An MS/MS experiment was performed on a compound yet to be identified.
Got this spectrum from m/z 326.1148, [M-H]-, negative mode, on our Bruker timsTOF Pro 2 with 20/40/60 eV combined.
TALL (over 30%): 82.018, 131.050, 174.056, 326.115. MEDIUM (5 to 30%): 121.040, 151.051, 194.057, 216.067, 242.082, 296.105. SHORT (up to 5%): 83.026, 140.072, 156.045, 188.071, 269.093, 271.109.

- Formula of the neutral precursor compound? C17H17N3O4
- Elucidated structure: Cc1oc2ccccc2c1C(=O)NC1COCC1Oc1cn[nH]c1
